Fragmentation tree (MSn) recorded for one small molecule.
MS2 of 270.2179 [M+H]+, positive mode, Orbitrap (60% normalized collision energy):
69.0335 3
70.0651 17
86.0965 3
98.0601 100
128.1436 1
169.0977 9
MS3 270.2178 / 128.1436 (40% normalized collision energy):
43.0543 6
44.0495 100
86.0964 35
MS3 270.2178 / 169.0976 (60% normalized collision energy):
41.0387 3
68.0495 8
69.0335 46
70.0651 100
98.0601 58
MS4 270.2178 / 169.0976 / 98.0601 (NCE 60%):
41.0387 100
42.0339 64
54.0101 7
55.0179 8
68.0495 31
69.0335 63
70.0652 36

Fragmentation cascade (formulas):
C14H28N3O2+, minus C6H10N2O2 gives C8H18N+
C14H28N3O2+, minus C6H15N gives C8H13N2O2+, minus C3H5NO gives C5H8NO+
Formula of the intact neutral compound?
C14H27N3O2
Which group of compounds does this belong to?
Amino acids, peptides, and analogues
Top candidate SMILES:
CC(C)N(CCNC(=O)CN1CCCC1=O)C(C)C
Substance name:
pramiracetam
